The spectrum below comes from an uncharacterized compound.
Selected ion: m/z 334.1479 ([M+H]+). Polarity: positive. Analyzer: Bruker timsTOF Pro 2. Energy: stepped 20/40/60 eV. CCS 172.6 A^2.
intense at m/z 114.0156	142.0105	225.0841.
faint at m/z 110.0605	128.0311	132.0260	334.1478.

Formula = C16H17F2N5O
Smiles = c1c(F)cnc(C(=O)N2CCCC2Cn2cc(C3CC3)nn2)c1F
